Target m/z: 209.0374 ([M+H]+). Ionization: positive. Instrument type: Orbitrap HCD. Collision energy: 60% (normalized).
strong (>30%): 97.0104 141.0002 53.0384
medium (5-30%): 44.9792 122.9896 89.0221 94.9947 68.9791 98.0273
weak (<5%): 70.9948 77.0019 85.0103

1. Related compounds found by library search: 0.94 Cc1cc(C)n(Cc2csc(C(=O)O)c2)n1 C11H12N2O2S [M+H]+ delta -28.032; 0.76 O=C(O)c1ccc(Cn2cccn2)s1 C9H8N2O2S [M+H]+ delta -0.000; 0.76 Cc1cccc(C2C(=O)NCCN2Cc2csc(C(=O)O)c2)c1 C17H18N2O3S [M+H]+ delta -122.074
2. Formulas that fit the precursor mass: C8H10ClFO3 (-0.6 ppm), C9H8N2O2S (-2.5 ppm), C6H6F2N2O4 (+2.7 ppm), C9H5F5 (-4.9 ppm); 7 CHNOPSFCl formulas within 5 ppm
3. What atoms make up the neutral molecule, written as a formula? C9H8N2O2S
4. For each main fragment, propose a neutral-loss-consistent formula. 141.0002 C6H5O2S+, 122.9896 C6H3OS+, 97.0104 C5H5S+
5. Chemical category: Thiophenes / Thiophene carboxylic acids and derivatives
6. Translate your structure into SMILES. O=C(O)c1cc(Cn2cccn2)cs1
